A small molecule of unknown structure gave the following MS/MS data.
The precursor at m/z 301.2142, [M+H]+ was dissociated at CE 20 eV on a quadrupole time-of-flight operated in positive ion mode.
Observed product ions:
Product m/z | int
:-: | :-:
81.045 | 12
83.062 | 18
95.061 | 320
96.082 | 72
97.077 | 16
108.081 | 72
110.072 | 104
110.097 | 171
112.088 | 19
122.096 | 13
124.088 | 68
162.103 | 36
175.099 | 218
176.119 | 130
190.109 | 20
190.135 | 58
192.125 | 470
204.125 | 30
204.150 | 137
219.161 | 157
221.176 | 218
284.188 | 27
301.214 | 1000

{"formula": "C16H24N6", "smiles": "Cn1ccnc1CN(Cc1cc[nH]n1)C1CC12CCNCC2", "name": "N-[(1-methyl-1H-imidazol-2-yl)methyl]-N-[(1H-pyrazol-3-yl)methyl]-6-azaspiro[2.5]octan-1-amine"}
